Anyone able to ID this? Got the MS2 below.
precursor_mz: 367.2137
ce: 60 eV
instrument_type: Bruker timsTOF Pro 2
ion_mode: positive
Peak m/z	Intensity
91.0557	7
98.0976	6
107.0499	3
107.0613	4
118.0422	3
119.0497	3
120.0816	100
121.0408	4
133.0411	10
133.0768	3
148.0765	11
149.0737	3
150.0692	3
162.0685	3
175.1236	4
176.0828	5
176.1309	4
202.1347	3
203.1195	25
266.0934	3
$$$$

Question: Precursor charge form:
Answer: [M+H]+
Question: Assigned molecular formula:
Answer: C21H26N4O2
Question: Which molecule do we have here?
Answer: N-{[4-(methylcarbamoyl)phenyl]methyl}-6-(4-methylpiperidin-1-yl)pyridine-3-carboxamide
Question: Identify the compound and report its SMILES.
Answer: CNC(=O)c1ccc(CNC(=O)c2ccc(N3CCC(C)CC3)nc2)cc1
